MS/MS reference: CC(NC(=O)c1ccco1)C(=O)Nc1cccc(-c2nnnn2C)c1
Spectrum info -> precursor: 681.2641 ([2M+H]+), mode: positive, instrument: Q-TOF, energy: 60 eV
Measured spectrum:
(95.013, 39) [C5H3O2+]; (133.077, 13) [C8H9N2+]; (138.056, 100) [C7H8NO2+]; (166.052, 8) [C8H8NO3+]
Collision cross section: 252.0
